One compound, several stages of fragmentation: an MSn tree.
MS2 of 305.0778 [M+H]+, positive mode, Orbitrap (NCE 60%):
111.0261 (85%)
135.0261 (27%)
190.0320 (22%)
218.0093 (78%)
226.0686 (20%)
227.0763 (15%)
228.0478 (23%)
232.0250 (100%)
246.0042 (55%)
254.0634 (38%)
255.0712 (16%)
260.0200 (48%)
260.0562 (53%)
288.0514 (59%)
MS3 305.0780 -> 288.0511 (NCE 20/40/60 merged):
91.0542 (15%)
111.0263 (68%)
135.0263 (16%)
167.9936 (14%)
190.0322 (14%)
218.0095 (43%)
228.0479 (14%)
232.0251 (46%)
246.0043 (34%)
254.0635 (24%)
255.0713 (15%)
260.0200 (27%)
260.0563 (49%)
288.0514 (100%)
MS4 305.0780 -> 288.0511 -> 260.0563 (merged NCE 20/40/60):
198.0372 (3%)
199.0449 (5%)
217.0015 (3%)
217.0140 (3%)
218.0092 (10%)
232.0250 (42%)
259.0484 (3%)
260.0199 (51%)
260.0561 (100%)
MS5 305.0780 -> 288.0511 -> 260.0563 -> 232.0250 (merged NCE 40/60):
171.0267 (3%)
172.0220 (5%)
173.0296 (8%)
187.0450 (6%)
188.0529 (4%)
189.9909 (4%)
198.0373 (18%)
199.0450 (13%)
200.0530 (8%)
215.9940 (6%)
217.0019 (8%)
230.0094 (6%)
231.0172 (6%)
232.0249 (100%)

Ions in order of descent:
C15H17N2OS2+ -(H3N)-> C15H14NOS2+ -(CO)-> C14H14NS2+ -(C2H4)-> C12H10NS2+
FORMULA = C15H16N2OS2
SMILES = C1CCCc2sc(N=Cc3ccc(C)s3)c(C(N)=O)c21
